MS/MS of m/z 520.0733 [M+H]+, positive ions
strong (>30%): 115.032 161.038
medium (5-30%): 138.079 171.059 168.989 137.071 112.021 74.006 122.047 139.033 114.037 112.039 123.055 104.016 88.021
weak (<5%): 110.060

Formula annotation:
C16H21N7O7S3
Hydrogen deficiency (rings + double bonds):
10
What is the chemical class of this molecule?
Organoheterocyclic compounds > Lactams > Beta lactams
Structural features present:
carboxylic acid; amide; lactam; methoxy; primary amine; thioether
Best-matching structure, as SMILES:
COC1(NC(=O)CSCC(N)C(=O)O)C(=O)N2C(C(=O)O)=C(CSc3nnnn3C)CSC21
Title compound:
Cefminox
Instrument:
Orbitrap ID-X
Collision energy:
NCE 60
